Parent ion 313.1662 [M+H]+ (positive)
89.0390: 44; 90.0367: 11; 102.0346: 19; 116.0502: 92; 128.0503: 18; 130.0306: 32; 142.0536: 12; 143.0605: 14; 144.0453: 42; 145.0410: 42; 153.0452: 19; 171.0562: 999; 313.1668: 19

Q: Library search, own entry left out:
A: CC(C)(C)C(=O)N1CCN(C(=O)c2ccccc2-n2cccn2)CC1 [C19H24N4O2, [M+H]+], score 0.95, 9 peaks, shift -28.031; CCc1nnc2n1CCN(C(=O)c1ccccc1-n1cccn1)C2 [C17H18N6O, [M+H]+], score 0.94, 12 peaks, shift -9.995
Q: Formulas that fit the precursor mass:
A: C17H20N4O2 (+1.0 ppm), C12H23F3N4S (-2.0 ppm), C15H25N2O3P (-4.3 ppm), C14H26F2O3S (+5.9 ppm); 31 CHNOPSFCl formulas within 10 ppm
Q: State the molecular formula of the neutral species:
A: C17H20N4O2
Q: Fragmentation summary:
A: 171.0562 C10H7N2O+, 144.0453 C9H6NO+, 130.0306 C8H4NO+, 116.0502 C8H6N+, 89.0390 C7H5+
Q: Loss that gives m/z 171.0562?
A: C7H14N2O
Q: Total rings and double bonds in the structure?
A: 10
Q: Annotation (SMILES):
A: CC(=O)N1CCC(NC(=O)c2ccccc2-n2cccn2)CC1
Q: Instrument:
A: Bruker timsTOF Pro 2
Q: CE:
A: 20/40/60 eV combined
Q: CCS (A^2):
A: 164.1
